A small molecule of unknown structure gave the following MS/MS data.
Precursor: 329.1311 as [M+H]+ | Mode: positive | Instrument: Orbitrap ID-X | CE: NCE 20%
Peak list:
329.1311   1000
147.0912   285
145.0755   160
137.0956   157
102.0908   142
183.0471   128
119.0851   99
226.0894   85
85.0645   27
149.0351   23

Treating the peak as [M+H]+ leaves a neutral of 329.1311 - 1.0073 = 328.1238 Da.
Of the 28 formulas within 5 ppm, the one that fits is C18H20N2O2S (-2.2 ppm, RDBE 10).
Here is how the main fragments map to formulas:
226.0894 C11H16NO2S+, loss of C7H5N
183.0471 C9H11O2S+, loss of C9H10N2
147.0912 C9H11N2+, loss of C9H10O2S
145.0755 C9H9N2+, loss of C9H12O2S
119.0851 C9H11+, loss of C9H10N2O2S
The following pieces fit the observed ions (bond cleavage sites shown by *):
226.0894 *CCN(*)S(=O)(=O)c1c(C)cc(C)cc1C
183.0471 *S(=O)(=O)c1c(C)cc(C)cc1C
147.0912 *N1CCN=C1c1ccccc1
145.0755 *N1CCN=C1c1ccccc1
Best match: Cc1cc(C)c(S(=O)(=O)N2CCN=C2c2ccccc2)c(C)c1 [C18H20N2O2S]
